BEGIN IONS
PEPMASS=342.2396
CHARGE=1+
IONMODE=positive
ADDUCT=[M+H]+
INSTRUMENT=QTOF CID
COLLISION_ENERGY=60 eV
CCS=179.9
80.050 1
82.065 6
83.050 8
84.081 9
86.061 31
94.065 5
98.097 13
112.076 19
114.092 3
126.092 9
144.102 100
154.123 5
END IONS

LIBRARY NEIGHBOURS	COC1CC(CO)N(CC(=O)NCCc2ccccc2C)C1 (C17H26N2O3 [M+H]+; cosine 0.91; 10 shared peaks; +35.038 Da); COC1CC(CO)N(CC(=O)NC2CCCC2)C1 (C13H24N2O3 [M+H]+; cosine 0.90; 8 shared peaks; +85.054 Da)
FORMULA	C17H31N3O4
RDBE	4
SMILES	COC1CC(CO)N(CC(=O)NCCCN2CCCCCC2=O)C1
